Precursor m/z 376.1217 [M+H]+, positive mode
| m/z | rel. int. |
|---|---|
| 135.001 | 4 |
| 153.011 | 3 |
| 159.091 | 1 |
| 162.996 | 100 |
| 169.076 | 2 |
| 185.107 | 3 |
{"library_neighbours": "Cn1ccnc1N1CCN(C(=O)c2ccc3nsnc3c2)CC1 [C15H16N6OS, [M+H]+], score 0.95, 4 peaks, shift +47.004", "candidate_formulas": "C20H17N5OS (-2.6 ppm), C10H22ClN5O8 (-3.4 ppm), C16H20ClF2N3O3 (-4.5 ppm); 50 CHNOPSFCl formulas within 5 ppm", "formula": "C20H17N5OS", "groups": "amide, benzene ring, imidazole", "smiles": "O=C(c1ccc2nsnc2c1)N1CC(n2c(C3CC3)nc3ccccc32)C1", "instrument": "Orbitrap ID-X", "collision_energy": "NCE 60%"}
